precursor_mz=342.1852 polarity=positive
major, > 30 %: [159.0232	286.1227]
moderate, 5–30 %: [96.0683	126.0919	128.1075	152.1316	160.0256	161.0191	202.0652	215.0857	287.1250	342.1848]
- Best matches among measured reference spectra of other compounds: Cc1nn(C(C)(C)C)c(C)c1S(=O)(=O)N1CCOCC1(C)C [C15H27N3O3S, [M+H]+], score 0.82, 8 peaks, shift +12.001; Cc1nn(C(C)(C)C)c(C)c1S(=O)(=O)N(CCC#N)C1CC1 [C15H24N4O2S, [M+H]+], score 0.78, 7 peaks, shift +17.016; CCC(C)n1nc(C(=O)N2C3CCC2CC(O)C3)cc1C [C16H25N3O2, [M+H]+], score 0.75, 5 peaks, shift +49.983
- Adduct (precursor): [M+H]+
- Formula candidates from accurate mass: C9H27N9OS2 (-0.2 ppm), C16H27N3O3S (+1.8 ppm), C11H22F3N7O2 (-2.3 ppm); 39 CHNOPSFCl formulas within 10 ppm
- Based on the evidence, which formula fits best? C16H27N3O3S
- Formula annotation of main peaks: 286.1227 C12H20N3O3S+; 215.0857 C9H15N2O2S+; 152.1316 C9H16N2+; 128.1075 C7H14NO+; 126.0919 C7H12NO+; 96.0683 C5H8N2+
- Substructure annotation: sulfonamide; morpholine; pyrazole
- Output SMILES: Cc1nn(CC(C)C)c(C)c1S(=O)(=O)N1CCOCC12CCC2
- Exam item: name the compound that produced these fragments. 5-{[3,5-dimethyl-1-(2-methylpropyl)-1H-pyrazol-4-yl]sulfonyl}-8-oxa-5-azaspiro[3.5]nonane
- Instrument: Bruker timsTOF Pro 2
- Energy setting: 40 eV
- CCS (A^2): 178.6
